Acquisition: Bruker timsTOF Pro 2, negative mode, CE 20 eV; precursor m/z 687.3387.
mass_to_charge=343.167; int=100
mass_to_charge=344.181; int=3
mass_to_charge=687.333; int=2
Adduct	[2M-H]-
Neutral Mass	344.1736
Formula	C19H24N2O4
